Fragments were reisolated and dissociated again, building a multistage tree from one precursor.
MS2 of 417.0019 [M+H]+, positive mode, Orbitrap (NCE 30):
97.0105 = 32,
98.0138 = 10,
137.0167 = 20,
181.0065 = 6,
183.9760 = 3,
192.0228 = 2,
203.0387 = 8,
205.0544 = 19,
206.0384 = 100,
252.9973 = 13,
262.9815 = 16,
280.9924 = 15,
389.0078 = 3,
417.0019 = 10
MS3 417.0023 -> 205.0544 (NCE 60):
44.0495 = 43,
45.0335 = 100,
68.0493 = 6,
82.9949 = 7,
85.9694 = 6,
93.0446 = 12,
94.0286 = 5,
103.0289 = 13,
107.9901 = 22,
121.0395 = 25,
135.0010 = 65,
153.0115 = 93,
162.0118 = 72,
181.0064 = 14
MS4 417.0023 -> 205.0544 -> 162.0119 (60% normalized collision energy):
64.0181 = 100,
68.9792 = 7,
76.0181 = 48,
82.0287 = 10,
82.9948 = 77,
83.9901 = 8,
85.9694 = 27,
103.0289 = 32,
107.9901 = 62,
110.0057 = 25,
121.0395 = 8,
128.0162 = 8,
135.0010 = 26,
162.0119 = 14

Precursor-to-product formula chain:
C17H14BrN4O2S+ -(C8H5BrO2)-> C9H9N4S+ -(C2H5N)-> C7H4N3S+
- What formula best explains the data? C17H13BrN4O2S
- Structure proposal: c1ccc2nc(C(=O)N3CCNC(=O)C3c3cccc(Br)c3)sc2n1
